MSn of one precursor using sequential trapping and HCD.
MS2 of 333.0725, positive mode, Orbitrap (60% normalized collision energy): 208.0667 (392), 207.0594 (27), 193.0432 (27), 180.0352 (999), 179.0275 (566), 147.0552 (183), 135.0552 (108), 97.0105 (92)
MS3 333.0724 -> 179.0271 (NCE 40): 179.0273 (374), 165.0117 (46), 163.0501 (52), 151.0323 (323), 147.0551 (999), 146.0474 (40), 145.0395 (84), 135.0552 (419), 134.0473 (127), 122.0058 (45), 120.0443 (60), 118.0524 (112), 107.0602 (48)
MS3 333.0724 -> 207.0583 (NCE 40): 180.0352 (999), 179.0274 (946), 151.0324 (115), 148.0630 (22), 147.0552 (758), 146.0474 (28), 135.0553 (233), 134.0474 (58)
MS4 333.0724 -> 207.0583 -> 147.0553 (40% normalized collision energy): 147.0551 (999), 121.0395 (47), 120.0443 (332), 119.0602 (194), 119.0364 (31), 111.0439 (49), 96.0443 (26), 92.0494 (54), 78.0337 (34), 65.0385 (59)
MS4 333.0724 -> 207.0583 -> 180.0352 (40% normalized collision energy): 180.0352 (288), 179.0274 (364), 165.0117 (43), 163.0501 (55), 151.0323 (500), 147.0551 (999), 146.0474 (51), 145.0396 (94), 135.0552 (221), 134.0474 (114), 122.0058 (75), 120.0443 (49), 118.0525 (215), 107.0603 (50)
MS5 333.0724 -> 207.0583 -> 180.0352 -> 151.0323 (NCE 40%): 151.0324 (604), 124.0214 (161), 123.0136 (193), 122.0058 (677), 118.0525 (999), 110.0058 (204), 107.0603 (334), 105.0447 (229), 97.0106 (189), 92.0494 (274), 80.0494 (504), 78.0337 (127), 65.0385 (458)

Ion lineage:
C16H17N2O2S2+ -(C8H10OS)-> C8H7N2OS+
C16H17N2O2S2+ -(C6H6OS)-> C10H11N2OS+ -(C2H4S)-> C8H7N2O+
C16H17N2O2S2+ -(C6H6OS)-> C10H11N2OS+ -(C2H3)-> C8H8N2OS+ -(CHO)-> C7H7N2S+
- Which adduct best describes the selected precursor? [M+H]+
- Deduce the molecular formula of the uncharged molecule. C16H16N2O2S2
- Deduced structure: CCOc1ccc2c(c1)nc(SCC(=O)c1cccs1)n2C
- Identify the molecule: 2-[(5-ethoxy-1-methyl-1H-benzimidazol-2-yl)sulfanyl]-1-(2-thienyl)ethanone
